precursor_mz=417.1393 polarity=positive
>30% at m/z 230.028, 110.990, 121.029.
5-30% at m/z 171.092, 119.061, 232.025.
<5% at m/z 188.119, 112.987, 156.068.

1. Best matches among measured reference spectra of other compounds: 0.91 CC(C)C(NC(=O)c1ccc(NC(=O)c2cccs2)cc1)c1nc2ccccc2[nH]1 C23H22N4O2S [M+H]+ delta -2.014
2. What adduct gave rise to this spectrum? [M+H]+
3. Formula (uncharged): C23H20N4O2S
4. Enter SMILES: C(=O)(c1ccc(NC(=O)c2cccs2)cc1)N1CCCC1c1nc2ccccc2[nH]1
5. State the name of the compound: N-{4-[2-(1H-1,3-benzodiazol-2-yl)pyrrolidine-1-carbonyl]phenyl}thiophene-2-carboxamide
6. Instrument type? Bruker timsTOF Pro 2
7. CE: 40 eV
8. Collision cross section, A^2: 211.5
